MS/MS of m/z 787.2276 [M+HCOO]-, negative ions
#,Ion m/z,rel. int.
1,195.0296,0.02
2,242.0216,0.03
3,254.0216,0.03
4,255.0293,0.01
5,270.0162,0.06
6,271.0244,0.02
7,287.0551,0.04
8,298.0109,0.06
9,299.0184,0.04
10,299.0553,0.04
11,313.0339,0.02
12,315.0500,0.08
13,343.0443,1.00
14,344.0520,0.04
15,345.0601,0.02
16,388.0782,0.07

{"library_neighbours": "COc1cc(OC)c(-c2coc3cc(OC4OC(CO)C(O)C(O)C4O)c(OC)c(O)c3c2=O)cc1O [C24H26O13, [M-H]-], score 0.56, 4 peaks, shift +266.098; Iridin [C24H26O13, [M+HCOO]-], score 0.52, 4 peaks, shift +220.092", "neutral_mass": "742.2320", "formula": "C33H42O19", "precursor_ion": "C34H43O21-", "class": "Flavonoid glycosides", "groups": "phenol; alcohol; glycoside; benzene ring", "smiles": "CC1OC(OCC2OC(Oc3c(-c4ccc(OCCO)c(OCCO)c4)oc4cc(OCCO)cc(O)c4c3=O)C(O)C(O)C2O)C(O)C(O)C1O", "name": "Troxerutin", "instrument": "Orbitrap ID-X", "collision_energy": "60% (normalized)"}
